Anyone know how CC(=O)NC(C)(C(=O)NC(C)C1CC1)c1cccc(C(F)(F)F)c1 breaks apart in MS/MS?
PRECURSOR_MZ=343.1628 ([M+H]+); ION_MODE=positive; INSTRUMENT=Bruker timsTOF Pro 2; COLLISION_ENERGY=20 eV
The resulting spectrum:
69.070 16
86.096 29
114.092 5
188.069 84
216.064 4
230.079 100
233.090 3
256.131 7
258.074 47
284.126 12
301.153 12
343.164 12
CCS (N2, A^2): 176.0
